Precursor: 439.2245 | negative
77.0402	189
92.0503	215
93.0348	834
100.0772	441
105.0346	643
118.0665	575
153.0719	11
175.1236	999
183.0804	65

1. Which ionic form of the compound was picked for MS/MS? [M+HCOO]-
2. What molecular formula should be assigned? C24H30N2O3
3. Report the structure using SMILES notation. CC(C)CC(=O)N1CCC(NC(=O)C(Oc2ccccc2)c2ccccc2)CC1
4. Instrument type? Bruker timsTOF Pro 2
5. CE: 60 eV
6. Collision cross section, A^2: 214.7
